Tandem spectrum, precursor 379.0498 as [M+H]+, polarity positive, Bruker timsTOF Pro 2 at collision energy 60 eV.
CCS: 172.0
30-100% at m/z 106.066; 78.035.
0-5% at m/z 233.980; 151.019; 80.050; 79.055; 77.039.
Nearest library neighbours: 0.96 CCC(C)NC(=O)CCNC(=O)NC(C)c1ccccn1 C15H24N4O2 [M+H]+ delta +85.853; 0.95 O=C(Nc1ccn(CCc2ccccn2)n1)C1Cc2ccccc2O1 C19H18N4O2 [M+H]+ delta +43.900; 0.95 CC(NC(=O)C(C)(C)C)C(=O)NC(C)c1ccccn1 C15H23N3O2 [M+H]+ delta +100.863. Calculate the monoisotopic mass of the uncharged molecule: 378.0417. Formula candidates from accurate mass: C15H14ClF3N2O2S (+2.3 ppm), C14H10N4O9 (-6.0 ppm), C12H15ClN4O6S (+6.5 ppm); 195 CHNOPSFCl formulas within 10 ppm. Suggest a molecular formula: C15H14ClF3N2O2S. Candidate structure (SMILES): CC(c1ccccn1)N(C)S(=O)(=O)c1c(Cl)cccc1C(F)(F)F. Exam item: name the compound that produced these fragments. 2-chloro-N-methyl-N-[1-(pyridin-2-yl)ethyl]-6-(trifluoromethyl)benzene-1-sulfonamide.
